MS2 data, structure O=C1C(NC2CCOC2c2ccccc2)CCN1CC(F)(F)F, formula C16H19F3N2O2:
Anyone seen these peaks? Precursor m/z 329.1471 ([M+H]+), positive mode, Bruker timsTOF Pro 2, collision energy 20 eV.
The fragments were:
over 30% | 147.081 [C10H11O+], 299.137 [C15H18F3N2O+], 311.137 [C16H18F3N2O+]
5 to 30% | 91.055 [C7H7+], 129.070 [C10H9+], 145.089 [C10H11N+], 183.074 [C6H10F3N2O+], 329.148 [C16H20F3N2O2+]
CCS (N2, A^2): 175.9
